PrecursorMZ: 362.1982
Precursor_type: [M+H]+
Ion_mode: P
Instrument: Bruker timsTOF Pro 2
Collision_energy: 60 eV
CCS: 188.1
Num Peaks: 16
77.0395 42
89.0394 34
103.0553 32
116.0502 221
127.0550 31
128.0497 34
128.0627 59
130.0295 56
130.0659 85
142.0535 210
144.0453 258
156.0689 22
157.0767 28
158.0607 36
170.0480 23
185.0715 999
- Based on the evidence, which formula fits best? C21H23N5O
- Output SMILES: c1cccc(-c2nn(C)cc2C(=O)N2CCN(Cc3ccccn3)CC2)c1
